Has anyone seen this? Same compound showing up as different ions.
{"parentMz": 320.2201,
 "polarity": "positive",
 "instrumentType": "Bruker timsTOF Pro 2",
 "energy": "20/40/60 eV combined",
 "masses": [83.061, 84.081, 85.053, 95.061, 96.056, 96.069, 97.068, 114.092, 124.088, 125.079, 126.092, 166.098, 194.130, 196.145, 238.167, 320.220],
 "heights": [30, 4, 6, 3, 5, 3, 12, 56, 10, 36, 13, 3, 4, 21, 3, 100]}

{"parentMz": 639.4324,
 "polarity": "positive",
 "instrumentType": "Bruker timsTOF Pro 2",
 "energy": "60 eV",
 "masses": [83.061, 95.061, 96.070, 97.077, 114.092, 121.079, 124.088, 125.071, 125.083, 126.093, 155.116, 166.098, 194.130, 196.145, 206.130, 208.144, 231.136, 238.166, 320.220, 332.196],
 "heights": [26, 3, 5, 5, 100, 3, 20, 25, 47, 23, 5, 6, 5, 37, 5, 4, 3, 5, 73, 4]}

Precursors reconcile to 319.2128 from 320.2201 as [M+H]+; 319.2126 from 639.4324 as [2M+H]+.
formula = C15H25N7O
fragments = from the [M+H]+ precursor, 196.145 C10H18N3O+; 126.092 C7H12NO+; 124.088 C6H10N3+; 114.092 C6H12NO+; 83.061 C4H7N2+
smiles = C1(c2cncn2C)C(CNCc2cnnn2C)OCCN1CC
